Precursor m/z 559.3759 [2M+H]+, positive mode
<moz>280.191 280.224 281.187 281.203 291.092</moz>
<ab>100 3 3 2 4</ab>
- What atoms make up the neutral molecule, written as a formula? C16H25NO3
- Which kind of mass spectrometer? Bruker timsTOF Pro 2
- CE: 20 eV
- CCS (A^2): 235.5
